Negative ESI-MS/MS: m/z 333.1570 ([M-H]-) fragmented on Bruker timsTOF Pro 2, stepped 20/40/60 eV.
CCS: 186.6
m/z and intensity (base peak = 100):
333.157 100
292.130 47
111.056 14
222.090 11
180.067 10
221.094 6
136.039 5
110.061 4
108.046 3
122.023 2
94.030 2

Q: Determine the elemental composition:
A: C16H22N4O4
Q: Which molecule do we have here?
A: 2-(3,5-dimethyl-1,2-oxazol-4-yl)-N-[(3S,4S)-4-[(1-ethyl-1H-pyrazol-4-yl)oxy]oxolan-3-yl]acetamide
Q: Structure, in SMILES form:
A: CCn1cc(OC2COCC2NC(=O)Cc2c(C)noc2C)cn1
